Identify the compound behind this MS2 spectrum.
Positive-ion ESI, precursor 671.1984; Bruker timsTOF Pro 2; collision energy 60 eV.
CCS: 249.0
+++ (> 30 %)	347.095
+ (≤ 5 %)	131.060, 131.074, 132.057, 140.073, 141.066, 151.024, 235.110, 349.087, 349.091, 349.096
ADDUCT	[2M+Na]+
PRECURSOR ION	C34H32N8NaO2S2+
FORMULA	C17H16N4OS
RDBE	12
GROUPS	amide; benzene ring; pyrazole; thiazole
SMILES	O=C(NCc1csc(C2CC2)n1)c1c[nH]nc1-c1ccccc1
